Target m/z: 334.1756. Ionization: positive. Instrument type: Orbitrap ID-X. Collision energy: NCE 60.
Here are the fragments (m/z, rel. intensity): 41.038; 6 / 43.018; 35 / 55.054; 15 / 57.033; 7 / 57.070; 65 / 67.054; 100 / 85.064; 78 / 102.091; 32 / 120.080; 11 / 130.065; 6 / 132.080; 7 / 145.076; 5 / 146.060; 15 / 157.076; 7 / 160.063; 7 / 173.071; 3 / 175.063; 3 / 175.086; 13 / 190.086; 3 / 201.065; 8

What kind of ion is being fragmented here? [M+H]+. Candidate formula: C17H23N3O4. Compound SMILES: COC(=O)N1CCc2ccc(NC(=O)NC3CCOCC3)cc2C1.
